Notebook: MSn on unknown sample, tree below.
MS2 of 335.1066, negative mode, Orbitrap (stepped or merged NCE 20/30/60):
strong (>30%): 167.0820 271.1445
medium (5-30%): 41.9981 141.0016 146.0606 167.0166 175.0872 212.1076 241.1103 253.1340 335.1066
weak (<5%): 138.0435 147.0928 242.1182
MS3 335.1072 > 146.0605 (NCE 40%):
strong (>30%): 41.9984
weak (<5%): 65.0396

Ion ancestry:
C16H19N2O4S- -(C7H11NO3S)-> C9H8NO-
{"adduct": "[M-H]-", "formula": "C16H20N2O4S", "smiles": "CNC(=O)C1(NC(=O)C2Cc3ccccc3S2(=O)=O)CCCC1"}
